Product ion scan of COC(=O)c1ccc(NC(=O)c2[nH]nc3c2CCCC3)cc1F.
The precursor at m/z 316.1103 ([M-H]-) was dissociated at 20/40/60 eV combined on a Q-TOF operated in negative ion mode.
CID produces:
316.1107 100 C16H15FN3O3-
109.0334 42 C6H4FN-
168.0467 29 C8H7FNO2-
121.0775 15 C7H9N2-
273.1057 14
153.0232 9 C7H4FNO2-
89.0272 6 C6H3N-
88.0194 5 C6H2N-
214.0921 4
93.0459 4 C5H5N2-
Collision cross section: 177.5
